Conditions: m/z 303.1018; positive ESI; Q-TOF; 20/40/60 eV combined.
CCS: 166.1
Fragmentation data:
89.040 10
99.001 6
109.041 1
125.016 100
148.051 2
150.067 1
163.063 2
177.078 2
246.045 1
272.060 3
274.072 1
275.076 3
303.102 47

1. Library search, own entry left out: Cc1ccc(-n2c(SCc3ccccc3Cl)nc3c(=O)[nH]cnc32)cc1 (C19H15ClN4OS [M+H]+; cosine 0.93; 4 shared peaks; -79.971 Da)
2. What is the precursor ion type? [M+H]+
3. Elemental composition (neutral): C15H15ClN4O
4. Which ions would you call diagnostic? 125.016 = chlorobenzyl
5. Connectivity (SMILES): CCN(Cc1ccccc1Cl)c1ncnc2onc(C)c12
